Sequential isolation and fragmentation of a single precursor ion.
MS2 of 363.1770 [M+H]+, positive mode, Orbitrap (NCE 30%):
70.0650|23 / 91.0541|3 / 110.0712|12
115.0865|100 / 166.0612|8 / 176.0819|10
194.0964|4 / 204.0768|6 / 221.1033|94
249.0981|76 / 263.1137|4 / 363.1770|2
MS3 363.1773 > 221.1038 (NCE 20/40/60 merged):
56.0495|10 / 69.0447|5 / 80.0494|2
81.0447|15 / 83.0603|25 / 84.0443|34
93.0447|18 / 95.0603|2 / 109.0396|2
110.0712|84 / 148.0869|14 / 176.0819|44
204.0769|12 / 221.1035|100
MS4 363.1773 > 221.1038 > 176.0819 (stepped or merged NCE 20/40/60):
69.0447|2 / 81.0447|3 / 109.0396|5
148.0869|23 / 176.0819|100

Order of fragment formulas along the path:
C16H23N6O4+ -(C6H10N2O2)-> C10H13N4O2+ -(CH3NO)-> C9H10N3O+
Formula: C16H22N6O4
Class: Organic acids and derivatives > Carboxylic acids and derivatives > Amino acids, peptides, and analogues
Np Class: Amino acids and Peptides > Small peptides > Tripeptides
Smiles: NC(=O)C1CCCN1C(=O)C(Cc1cnc[nH]1)NC(=O)C1CCC(=O)N1
Name: protirelin
